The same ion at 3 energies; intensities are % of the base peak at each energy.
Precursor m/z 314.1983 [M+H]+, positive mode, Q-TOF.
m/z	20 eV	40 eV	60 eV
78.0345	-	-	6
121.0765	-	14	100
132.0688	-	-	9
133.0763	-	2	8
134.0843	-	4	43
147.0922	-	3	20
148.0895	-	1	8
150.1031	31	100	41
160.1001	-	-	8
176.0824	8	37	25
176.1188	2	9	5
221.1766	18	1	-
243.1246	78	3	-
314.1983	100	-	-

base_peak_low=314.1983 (C17H24N5O+); base_peak_high=121.0765 (C7H9N2+)
Annotate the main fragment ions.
243.1246 C13H15N4O+; 221.1766 C12H21N4+; 176.0824 C9H10N3O+; 150.1031 C8H12N3+; 147.0922 C9H11N2+; 134.0843 C8H10N2+; 121.0765 C7H9N2+
Formula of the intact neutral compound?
C17H23N5O
Exam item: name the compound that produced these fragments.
N-{[2-(4-ethylpiperazin-1-yl)pyridin-4-yl]methyl}-1H-pyrrole-2-carboxamide
Write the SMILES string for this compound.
O=C(NCc1ccnc(N2CCN(CC)CC2)c1)c1ccc[nH]1
